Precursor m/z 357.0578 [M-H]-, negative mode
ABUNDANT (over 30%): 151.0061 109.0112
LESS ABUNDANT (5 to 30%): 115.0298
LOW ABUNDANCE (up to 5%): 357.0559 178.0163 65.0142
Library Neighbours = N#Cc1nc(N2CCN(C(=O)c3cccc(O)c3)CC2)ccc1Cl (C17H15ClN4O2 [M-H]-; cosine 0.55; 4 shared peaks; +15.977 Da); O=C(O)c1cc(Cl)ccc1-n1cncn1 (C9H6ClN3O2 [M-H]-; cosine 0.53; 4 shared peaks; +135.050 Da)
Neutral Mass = 358.0655
Candidate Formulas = C8H16F5N4O2PS (-0.3 ppm), C17H15ClN4OS (-1.2 ppm), C9H18F4N2O4S2 (+1.9 ppm), C8H15ClF4N4O5 (-4.6 ppm); 71 CHNOPSFCl formulas within 5 ppm
Formula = C17H15ClN4OS
Smiles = O=C(NCCSc1ccccc1)c1cc(-n2cnnc2)ccc1Cl
Instrument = Orbitrap ID-X, MSn scans merged into one pseudo-MS2
Collision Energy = stepped or merged NCE 15/20/40/60
